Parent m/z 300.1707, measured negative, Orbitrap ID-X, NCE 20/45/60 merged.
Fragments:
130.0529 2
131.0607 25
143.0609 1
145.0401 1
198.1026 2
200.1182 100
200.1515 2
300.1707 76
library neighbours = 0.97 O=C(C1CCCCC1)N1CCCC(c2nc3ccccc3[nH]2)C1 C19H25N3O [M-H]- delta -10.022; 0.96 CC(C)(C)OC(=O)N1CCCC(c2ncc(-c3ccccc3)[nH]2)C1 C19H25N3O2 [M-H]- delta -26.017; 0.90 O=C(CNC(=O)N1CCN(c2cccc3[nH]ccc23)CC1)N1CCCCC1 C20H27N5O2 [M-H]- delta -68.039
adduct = [M-H]-
neutral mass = 301.1790
candidate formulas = C14H27ClF3N (-1.4 ppm), C10H20FN9O (+1.6 ppm), C17H23N3O2 (-3.5 ppm), C9H25ClFN7O (-4.4 ppm), C15H22F3N3 (+4.6 ppm); 8 CHNOPSFCl formulas within 5 ppm
formula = C17H23N3O2
fragments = 200.1182 C12H14N3-, 131.0607 C8H7N2-
groups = carbamate; benzene ring; piperidine; imidazole
smiles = CC(C)(C)OC(=O)N1CCCC(c2nc3ccccc3[nH]2)C1
